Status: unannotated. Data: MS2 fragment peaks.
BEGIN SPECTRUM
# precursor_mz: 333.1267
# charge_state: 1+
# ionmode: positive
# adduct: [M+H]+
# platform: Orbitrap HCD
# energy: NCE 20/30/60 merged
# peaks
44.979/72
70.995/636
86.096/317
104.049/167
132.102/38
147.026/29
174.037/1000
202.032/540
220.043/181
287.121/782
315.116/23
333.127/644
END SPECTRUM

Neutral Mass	332.1195
Precursor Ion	C17H21N2O3S+
Fragments	287.121 C16H19N2OS+, 220.043 C11H10NO2S+, 202.032 C11H8NOS+, 174.037 C10H8NS+, 132.102 C6H14NO2+, 104.049 C7H6N+, 86.096 C5H12N+
Neutral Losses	CH2O2 (formic acid (or H2O + CO)) to 287.121
Diagnostic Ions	86.096 = leucine/isoleucine immonium
Formula	C17H20N2O3S
Rdbe	9
Groups	carboxylic acid; amide; benzene ring; thiazole
Smiles	CC(C)CC(NC(=O)Cc1csc(-c2ccccc2)n1)C(=O)O
